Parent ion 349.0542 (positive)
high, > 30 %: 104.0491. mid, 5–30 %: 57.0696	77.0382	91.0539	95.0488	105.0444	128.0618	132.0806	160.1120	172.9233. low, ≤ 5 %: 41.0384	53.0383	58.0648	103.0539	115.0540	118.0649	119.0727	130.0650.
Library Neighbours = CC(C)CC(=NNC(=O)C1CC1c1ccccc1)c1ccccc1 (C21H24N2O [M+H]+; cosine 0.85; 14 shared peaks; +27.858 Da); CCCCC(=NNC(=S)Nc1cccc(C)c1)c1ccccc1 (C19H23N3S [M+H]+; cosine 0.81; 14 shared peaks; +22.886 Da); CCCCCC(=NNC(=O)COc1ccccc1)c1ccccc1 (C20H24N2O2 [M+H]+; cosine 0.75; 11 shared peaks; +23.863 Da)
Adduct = [M+H]+
Formula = C16H17BrN2O2
Fragments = 172.9233 C5H2BrO2+; 128.0618 C10H8+; 105.0444 C6H5N2+; 104.0491 C7H6N+; 57.0696 C4H9+
Smiles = CCCCC(=NNC(=O)c1ccc(Br)o1)c1ccccc1
Instrument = Orbitrap ID-X
Collision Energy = NCE 60%
